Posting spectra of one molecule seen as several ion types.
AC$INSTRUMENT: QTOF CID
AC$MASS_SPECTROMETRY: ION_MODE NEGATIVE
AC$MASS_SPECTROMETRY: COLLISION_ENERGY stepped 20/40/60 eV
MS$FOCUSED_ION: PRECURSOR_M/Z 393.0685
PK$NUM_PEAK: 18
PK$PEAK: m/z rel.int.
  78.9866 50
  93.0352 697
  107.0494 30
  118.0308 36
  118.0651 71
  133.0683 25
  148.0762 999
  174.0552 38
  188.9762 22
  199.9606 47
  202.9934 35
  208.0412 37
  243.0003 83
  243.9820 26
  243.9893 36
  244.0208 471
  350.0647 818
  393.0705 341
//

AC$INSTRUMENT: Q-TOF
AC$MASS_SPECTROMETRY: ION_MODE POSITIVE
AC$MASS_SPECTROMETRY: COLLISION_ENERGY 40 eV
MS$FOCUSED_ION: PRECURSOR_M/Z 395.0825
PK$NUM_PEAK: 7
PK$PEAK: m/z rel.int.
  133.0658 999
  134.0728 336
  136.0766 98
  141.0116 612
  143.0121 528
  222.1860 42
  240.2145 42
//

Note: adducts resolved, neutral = 394.0758 from 393.0685 as [M-H]-; 394.0752 from 395.0825 as [M+H]+.
FORMULA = C18H19ClN2O4S
FRAGMENTS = from the [M+H]+ precursor, 136.0766 C8H10NO+, 133.0658 C9H9O+
SMILES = CC1Oc2ccccc2C1NC(=O)NCc1ccc(S(C)(=O)=O)c(Cl)c1
